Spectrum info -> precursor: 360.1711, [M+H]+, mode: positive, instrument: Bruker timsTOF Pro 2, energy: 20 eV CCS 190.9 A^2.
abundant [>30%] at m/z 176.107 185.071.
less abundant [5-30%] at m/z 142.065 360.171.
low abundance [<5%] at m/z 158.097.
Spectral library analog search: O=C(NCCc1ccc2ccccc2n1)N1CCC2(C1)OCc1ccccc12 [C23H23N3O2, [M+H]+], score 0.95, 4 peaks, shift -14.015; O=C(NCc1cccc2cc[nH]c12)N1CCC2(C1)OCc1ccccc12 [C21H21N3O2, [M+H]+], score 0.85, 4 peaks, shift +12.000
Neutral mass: 359.1634
Formula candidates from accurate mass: C22H21N3O2 (+1.2 ppm), C16H27Cl2N5 (-1.5 ppm), C9H23F2N9O2S (-7.0 ppm), C11H21N9O5 (-7.6 ppm), C10H27FN7O2PS (-8.5 ppm); 66 CHNOPSFCl formulas within 10 ppm
Provide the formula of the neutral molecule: C22H21N3O2
Any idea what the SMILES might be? O=C(NCc1cccc2cccnc12)N1CCC2(C1)OCc1ccccc12
